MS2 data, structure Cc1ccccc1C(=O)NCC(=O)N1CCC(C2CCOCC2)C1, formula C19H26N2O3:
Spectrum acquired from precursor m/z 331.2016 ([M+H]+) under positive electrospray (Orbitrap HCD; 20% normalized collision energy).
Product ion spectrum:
{[119.0487, 28];[156.1379, 100];[176.0704, 10]}
